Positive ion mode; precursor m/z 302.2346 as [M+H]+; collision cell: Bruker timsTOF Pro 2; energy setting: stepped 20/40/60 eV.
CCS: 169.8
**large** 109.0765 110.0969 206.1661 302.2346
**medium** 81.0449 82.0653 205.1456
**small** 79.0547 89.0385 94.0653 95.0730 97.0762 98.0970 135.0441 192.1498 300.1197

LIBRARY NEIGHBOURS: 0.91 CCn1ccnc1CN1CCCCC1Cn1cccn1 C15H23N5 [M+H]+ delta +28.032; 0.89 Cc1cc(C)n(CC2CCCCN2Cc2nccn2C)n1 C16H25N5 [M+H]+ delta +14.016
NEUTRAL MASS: 301.2266
CANDIDATE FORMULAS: C14H28FN5O (-1.5 ppm), C17H27N5 (+2.2 ppm), C16H32ClN3 (-3.8 ppm), C16H31NO4 (+6.7 ppm), C14H31N5S (-8.9 ppm)
FORMULA: C17H27N5
SMILES: CCn1ccnc1CN1CCCCC1Cn1nc(C)cc1C
NAME: 2-[(3,5-dimethyl-1H-pyrazol-1-yl)methyl]-1-[(1-ethyl-1H-imidazol-2-yl)methyl]piperidine
